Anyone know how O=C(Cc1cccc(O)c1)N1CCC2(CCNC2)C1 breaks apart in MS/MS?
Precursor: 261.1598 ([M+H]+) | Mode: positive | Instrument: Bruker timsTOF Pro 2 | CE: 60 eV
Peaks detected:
107.050 (100, C7H7O+), 77.039 (46, C6H5+), 79.055 (14, C6H7+), 110.098 (7, C7H12N+), 96.081 (4, C6H10N+), 80.050 (4, C5H6N+), 82.066 (4, C5H8N+), 91.055 (3, C7H7+), 98.097 (3, C6H12N+)
